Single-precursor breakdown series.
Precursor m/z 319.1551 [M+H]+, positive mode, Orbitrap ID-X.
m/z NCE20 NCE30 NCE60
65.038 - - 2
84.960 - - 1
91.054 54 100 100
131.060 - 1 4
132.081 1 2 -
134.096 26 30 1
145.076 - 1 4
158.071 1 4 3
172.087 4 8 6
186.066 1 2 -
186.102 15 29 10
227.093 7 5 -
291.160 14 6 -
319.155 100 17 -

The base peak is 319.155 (C19H19N4O+) when the collision energy is low and 91.054 (C7H7+) when it is high.
formula: C19H18N4O
smiles: O=C1CN(c2cnc3ccccc3n2)CCN1Cc1ccccc1
